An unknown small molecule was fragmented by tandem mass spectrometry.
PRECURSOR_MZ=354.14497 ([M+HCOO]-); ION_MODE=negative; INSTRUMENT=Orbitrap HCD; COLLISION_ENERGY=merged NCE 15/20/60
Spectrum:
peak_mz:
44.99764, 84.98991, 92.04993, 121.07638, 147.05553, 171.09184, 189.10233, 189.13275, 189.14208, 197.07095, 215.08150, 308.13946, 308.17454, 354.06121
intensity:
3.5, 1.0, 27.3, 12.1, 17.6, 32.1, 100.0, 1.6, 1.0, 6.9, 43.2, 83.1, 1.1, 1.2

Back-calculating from [M+HCOO]-, 354.14497 - 44.9982 yields a neutral mass of 309.1468 Da.
There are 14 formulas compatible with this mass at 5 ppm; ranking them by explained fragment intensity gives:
C18H19N3O2 -3.1 ppm, 99%
C9H21FN7O2P -3.5 ppm, 93%
C16H18F3N3 +4.8 ppm, 74%
C11H16FN9O +1.9 ppm, 73%
C13H20ClN7 -0.3 ppm, 71%
With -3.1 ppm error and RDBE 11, C18H19N3O2 fits the fragments better than the alternatives.
Interpreting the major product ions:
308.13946 C18H18N3O2-, loss of formic acid from the adduct (CH2O2)
215.08150 C12H11N2O2-, loss of C7H9NO2
197.07095 C12H9N2O-, loss of C7H11NO3
189.10233 C11H13N2O-, loss of C8H7NO3
171.09184 C11H11N2-, loss of C8H9NO4
147.05553 C8H7N2O-, loss of C11H13NO3
121.07638 C7H9N2-, loss of C12H11NO4
92.04993 C6H6N-, loss of C13H14N2O4
Annotated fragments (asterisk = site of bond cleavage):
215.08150 *C(=O)Nc1cccc(NC(=O)C2CC2)c1C
189.10233 *Nc1cccc(NC(=O)C2CC2)c1C
121.07638 *Nc1cccc(N*)c1C
92.04993 *Nc1ccccc1
Output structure Cc1c(NC(=O)Nc2ccccc2)cccc1NC(=O)C1CC1, formula C18H19N3O2.
Similar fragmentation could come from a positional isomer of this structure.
